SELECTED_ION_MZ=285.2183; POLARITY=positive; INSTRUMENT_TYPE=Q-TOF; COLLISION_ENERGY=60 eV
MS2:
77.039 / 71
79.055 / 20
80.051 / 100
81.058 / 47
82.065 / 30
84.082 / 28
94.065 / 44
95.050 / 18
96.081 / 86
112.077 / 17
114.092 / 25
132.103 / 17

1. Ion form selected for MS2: [M+H]+
2. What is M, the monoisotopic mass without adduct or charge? 284.2100
3. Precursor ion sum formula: C15H29N2O3+
4. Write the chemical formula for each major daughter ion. 96.081 C6H10N+, 94.065 C6H8N+, 81.058 C5H7N+, 80.051 C5H6N+, 77.039 C6H5+
5. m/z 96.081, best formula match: C6H10N+
6. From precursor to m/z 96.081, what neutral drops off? C9H19NO3
7. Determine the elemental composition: C15H28N2O3
8. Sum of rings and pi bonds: 3
9. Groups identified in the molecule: alcohol; urea; pyrrolidine
10. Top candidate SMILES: CC(C)CC1(CNC(=O)N2CC(CO)C(CO)C2)CC1
11. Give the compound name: (3R,4S)-3,4-bis(hydroxymethyl)-N-{[1-(2-methylpropyl)cyclopropyl]methyl}pyrrolidine-1-carboxamide
